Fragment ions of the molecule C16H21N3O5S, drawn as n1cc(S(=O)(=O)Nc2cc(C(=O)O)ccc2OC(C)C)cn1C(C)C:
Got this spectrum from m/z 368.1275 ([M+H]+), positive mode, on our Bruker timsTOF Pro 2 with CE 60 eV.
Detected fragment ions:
153.043;100
136.040;77
108.045;26
107.038;16
130.992;14
80.050;13
135.032;4
124.040;3
125.048;3
83.025;2
96.045;2
